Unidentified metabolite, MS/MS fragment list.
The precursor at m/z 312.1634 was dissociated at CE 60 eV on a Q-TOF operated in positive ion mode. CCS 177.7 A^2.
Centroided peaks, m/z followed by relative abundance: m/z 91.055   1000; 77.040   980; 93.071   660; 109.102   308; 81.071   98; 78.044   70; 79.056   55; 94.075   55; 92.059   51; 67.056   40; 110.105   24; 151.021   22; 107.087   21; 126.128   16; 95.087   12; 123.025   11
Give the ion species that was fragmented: [M+H]+. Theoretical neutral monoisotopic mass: 311.1555. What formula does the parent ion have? C16H26NO3S+. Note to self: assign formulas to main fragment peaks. 109.102 C8H13+, 93.071 C7H9+, 91.055 C7H7+, 81.071 C6H9+, 77.040 C6H5+. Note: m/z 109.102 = C8H13+. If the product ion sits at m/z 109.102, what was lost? C8H13NO3S. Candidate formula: C16H25NO3S. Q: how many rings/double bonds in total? 5. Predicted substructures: amide. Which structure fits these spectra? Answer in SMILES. O=C(NCC1CC2CCC1C2)C1CC12CCS(=O)(=O)CC2.
